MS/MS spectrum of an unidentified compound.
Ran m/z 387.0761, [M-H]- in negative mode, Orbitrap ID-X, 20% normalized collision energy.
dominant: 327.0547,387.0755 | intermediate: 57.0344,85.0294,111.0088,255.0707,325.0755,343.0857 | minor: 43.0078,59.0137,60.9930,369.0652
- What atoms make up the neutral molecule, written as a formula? C18H22Cl2O5
- SMILES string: O=C(O)CC1(O)CC(CCCCCCc2ccc(Cl)cc2Cl)OC1=O
